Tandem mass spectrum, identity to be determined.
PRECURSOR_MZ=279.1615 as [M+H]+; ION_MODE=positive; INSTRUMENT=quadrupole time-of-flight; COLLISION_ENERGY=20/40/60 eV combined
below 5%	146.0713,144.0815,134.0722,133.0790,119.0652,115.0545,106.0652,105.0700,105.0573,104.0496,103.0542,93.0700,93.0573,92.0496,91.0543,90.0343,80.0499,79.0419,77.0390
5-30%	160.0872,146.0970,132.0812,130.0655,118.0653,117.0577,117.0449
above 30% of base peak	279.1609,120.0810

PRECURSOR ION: C17H19N4+
FRAGMENTS: 160.0872 C9H10N3+, 132.0812 C9H10N+, 120.0810 C8H10N+
FORMULA: C17H18N4
RDBE: 11
SMILES: n1ccc(C2CCCN(c3ccc(C#N)c(C)n3)C2)cc1
NAME: 2-methyl-6-[3-(pyridin-4-yl)piperidin-1-yl]pyridine-3-carbonitrile
